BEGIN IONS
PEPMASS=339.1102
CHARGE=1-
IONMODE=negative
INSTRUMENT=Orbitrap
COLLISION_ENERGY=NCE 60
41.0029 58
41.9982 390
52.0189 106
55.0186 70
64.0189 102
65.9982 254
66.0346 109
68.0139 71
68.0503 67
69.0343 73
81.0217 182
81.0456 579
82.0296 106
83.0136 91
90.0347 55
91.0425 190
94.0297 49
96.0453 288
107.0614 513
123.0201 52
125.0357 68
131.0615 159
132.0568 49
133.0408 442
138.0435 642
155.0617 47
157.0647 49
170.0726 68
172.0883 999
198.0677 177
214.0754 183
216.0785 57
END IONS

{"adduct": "[M-H]-", "neutral_mass": "340.1172", "formula": "C17H16N4O4", "diagnostic_ions": "41.9982 = cyanate", "smiles": "Cc1noc(C)c1C(=O)Nc1cccc(-n2ncc(C(=O)O)c2C)c1"}
